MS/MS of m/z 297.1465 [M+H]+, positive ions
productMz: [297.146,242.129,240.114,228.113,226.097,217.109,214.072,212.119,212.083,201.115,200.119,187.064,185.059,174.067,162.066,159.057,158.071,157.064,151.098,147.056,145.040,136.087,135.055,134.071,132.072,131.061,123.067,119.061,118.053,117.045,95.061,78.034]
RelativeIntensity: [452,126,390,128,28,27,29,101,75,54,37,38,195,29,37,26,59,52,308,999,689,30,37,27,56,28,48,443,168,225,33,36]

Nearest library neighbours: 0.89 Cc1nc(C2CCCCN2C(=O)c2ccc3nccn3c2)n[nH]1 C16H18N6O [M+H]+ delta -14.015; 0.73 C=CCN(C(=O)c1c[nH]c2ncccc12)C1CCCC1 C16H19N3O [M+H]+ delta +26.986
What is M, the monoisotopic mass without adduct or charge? 296.1386
So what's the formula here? C15H16N6O
Which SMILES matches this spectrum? C1CCCN(C(=O)c2ccc3nccn3c2)C1c1nc[nH]n1
MS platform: Bruker timsTOF Pro 2
Which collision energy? 40 eV
Collision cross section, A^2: 171.9
